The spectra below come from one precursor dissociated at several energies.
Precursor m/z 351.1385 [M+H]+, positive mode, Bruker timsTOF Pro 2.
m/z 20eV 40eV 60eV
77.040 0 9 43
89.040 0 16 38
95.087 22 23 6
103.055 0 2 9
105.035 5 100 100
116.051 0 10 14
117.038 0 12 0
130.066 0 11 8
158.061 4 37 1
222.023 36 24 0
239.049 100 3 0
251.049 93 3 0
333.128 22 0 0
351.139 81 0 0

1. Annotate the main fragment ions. 333.128 C17H21N2O3S+; 251.049 C11H11N2O3S+; 239.049 C10H11N2O3S+; 222.023 C10H8NO3S+; 158.061 C10H8NO+; 130.066 C9H8N+; 116.051 C8H6N+; 95.087 C7H11+
2. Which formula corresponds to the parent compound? C17H22N2O4S
3. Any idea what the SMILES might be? Cc1nc(S(=O)(=O)NCC2CCOC(C)C2)c(-c2ccccc2)o1
4. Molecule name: 2-methyl-N-[(2-methyloxan-4-yl)methyl]-5-phenyl-1,3-oxazole-4-sulfonamide
